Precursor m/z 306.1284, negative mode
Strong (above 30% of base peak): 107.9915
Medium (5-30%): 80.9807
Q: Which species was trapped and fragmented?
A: [M-H]-
Q: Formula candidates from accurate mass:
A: C15H21N3O2S (+0.7 ppm), C23H17N (-1.4 ppm), C8H21N9S2 (-1.5 ppm), C10H16F3N7O (-3.8 ppm), C12H19F2N3O4 (+4.3 ppm); 31 CHNOPSFCl formulas within 10 ppm
Q: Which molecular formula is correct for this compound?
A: C15H21N3O2S
Q: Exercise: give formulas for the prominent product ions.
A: 107.9915 C5H2NS-, 80.9807 C4HS-
Q: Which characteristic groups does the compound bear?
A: methoxy; nitrile; urea; thiophene
Q: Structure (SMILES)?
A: COC1(C)CCCN(C(=O)NCc2ccc(C#N)s2)CC1
Q: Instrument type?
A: Bruker timsTOF Pro 2
Q: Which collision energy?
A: 60 eV
Q: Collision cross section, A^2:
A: 175.3
